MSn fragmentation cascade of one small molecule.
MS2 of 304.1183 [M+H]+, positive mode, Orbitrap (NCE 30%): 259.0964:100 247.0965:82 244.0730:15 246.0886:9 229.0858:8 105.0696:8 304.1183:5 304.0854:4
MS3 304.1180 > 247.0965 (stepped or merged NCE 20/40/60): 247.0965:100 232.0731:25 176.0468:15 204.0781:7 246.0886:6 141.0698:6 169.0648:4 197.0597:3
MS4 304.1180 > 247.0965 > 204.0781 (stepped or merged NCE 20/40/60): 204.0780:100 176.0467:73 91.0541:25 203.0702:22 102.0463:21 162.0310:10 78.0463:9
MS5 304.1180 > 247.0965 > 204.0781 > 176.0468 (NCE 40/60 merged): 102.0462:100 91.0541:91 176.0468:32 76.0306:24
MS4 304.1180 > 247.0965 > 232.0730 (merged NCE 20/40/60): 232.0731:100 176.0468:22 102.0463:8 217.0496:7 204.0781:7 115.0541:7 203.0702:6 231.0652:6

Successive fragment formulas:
C16H18NO5+ -(C2H3NO)-> C14H15O4+ -(C2H3O)-> C12H12O3+ -(C2H4)-> C10H8O3+
C16H18NO5+ -(C2H3NO)-> C14H15O4+ -(CH3)-> C13H12O4+
FORMULA: C16H17NO5
SMILES: COc1ccc2c3c(c(=O)oc2c1OCC(N)=O)CCCC3
